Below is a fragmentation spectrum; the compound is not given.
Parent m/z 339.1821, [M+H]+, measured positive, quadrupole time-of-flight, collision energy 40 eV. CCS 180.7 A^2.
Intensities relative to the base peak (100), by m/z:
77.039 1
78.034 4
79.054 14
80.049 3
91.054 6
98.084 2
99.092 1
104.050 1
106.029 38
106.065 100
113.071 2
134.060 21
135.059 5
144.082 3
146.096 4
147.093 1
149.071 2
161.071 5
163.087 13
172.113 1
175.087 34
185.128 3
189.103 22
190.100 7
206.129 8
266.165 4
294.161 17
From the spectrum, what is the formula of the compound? C19H22N4O2
Structure, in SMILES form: NC(=O)C(c1ccccc1)N1CCCN(C(=O)c2ccncc2)CC1
